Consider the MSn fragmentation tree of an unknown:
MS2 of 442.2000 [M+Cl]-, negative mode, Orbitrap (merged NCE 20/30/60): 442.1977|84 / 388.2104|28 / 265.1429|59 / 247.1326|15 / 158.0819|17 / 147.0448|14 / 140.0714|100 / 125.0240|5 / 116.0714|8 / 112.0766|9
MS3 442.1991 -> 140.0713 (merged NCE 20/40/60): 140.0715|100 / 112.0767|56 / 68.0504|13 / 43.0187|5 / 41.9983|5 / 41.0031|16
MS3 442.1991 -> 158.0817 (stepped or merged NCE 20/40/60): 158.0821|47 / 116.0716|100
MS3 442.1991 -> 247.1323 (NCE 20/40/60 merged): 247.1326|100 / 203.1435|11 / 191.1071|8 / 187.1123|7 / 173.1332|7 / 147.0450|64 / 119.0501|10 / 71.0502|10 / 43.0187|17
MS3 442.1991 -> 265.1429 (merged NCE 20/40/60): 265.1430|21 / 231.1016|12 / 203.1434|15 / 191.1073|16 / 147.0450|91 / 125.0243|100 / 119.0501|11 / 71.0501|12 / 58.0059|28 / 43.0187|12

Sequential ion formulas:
C22H33ClNO6- -(C15H23ClO4)-> C7H10NO2-
C22H33ClNO6- -(C15H21ClO3)-> C7H12NO3-
C22H33ClNO6- -(C7H14ClNO3)-> C15H19O3-
C22H33ClNO6- -(C7H12ClNO2)-> C15H21O4-
Deduce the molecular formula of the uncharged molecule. C22H33NO6. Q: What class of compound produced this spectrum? Organoheterocyclic compounds > Naphthofurans. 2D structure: CC(=O)NC(C(=O)OC1CCC(C)(C)C2CC=C3C(=O)OCC3(O)C12C)C(C)C. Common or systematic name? Berkedrimane B.
